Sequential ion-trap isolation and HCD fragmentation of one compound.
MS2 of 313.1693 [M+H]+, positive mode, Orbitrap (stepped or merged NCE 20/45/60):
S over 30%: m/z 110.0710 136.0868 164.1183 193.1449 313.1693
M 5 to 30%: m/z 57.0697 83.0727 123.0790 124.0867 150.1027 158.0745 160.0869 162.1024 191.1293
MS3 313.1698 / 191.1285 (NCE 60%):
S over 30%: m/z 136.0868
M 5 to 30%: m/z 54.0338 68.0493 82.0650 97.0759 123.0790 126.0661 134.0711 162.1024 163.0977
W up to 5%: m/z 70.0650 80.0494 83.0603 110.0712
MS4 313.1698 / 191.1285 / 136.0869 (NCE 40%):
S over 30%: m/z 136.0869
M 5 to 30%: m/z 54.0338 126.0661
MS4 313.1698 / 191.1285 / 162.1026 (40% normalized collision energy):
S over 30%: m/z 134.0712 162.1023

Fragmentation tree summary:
C14H25N4O2S+, minus C4H10O2S gives C10H15N4+, minus C3H5N gives C7H10N3+
C14H25N4O2S+, minus C4H10O2S gives C10H15N4+, minus CH3N gives C9H12N3+
1. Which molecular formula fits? C14H24N4O2S
2. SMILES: CC(C)CS(=O)(=O)N1CCCC(c2nnc3n2CCC3)C1
